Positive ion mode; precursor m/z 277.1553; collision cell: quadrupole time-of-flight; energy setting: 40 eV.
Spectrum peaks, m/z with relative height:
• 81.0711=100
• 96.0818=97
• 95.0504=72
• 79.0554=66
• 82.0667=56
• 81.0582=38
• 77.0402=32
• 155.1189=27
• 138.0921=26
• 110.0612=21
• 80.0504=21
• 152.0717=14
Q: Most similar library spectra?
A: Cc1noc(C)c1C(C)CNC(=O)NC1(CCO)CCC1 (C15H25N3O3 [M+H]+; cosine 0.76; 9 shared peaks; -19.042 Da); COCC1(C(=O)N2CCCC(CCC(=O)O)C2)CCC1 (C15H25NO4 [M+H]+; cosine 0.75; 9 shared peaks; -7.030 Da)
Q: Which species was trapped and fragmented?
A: [M+H]+
Q: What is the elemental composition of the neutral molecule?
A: C15H20N2O3
Q: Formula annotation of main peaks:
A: 96.0818 C6H10N+, 95.0504 C6H7O+, 81.0711 C6H9+
Q: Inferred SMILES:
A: CC(C)(C)c1cc(CN2C(=O)CC3(CCC3)C2=O)no1
